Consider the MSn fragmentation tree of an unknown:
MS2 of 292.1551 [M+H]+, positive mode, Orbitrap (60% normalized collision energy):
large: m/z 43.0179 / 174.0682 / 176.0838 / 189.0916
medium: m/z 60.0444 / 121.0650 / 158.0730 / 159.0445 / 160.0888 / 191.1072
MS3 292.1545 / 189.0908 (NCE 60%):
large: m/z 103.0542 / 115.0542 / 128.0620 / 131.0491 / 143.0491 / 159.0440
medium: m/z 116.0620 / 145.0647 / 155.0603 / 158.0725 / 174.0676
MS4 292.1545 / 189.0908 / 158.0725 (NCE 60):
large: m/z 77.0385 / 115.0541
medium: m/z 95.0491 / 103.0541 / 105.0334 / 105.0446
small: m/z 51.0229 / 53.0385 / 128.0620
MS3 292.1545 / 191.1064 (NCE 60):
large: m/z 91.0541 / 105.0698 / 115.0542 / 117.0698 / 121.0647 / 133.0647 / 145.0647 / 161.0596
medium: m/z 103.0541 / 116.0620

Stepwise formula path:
C16H22NO4+, minus C4H9NO2 gives C12H13O2+, minus CH3O gives C11H10O+
C16H22NO4+, minus C4H7NO2 gives C12H15O2+
FORMULA	C16H21NO4
SMILES	COc1ccc(OC)c2c1CCC(NC(C)=O)(C(C)=O)C2
